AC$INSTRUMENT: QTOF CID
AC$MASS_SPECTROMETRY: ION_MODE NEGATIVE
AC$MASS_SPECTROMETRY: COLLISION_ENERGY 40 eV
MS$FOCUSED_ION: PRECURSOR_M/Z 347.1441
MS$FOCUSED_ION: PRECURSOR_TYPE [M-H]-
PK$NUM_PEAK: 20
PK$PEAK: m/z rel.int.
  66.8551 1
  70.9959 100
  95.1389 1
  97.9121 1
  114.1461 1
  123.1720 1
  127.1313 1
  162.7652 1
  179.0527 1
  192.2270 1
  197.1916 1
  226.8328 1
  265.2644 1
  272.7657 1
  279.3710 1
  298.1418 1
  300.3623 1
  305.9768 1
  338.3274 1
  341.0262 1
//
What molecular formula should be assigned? C18H24N2O3S. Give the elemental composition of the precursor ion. C18H23N2O3S-. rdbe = 8. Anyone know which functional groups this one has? carboxylic acid; amide; piperidine; thiazole. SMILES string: Cc1nc(C2CCN(C(=O)CC3=CCCCC3)CC2)sc1C(=O)O.
